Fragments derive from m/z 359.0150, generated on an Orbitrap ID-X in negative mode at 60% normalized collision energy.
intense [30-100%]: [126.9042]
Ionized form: [M-H]-. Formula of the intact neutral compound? C14H17IO3. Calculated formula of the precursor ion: C14H16IO3-. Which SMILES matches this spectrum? COC(=O)C(C)C(c1ccc(I)c(O)c1)C1CC1.
